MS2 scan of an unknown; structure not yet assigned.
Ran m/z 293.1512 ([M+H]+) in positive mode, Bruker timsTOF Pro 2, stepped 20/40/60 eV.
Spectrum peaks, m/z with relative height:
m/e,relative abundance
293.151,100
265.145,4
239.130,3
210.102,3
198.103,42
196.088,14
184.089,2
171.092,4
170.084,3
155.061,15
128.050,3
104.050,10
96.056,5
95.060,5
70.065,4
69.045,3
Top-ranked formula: C16H16N6
Compound: 4-{3-methyl-5H,6H,7H,8H-[1,2,4]triazolo[4,3-a]pyrazin-7-yl}-2-phenylpyrimidine
Canonical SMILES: Cc1nnc2n1CCN(c1ccnc(-c3ccccc3)n1)C2
